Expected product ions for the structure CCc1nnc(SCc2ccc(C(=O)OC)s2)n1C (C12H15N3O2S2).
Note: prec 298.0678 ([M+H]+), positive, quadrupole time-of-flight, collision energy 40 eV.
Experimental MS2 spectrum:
**large, 30-100%** 155.017 [C7H7O2S+] / 127.022 [C6H7OS+]
**medium, 5-30%** 157.013 / 143.052 / 142.044 [C5H8N3S+] / 111.998 [C3H2N3S+] / 99.027 [C5H7S+] / 97.011 [C5H5S+]
Ion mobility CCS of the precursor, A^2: 162.8
